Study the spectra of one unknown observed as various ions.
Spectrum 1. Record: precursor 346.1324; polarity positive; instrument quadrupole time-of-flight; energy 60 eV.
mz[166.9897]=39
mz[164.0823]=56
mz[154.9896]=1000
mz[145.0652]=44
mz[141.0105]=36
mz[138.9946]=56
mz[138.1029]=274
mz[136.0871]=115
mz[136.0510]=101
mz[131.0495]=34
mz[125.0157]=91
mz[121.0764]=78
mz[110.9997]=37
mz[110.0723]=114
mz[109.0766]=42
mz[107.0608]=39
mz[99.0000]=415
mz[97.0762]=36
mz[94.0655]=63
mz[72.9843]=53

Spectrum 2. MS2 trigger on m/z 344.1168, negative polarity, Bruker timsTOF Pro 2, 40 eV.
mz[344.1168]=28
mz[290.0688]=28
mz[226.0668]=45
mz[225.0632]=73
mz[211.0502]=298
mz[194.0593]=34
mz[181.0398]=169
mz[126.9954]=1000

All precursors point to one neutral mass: 345.1251 from 346.1324 as [M+H]+; 345.1241 from 344.1168 as [M-H]-.
Q: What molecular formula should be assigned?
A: C18H20ClN3O2
Q: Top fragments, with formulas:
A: from the [M-H]- precursor, 126.9954 C6H4ClO-
Q: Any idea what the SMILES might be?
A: Cn1nc2c(c1NC(=O)c1c(Cl)cccc1OCC1CC1)CCC2
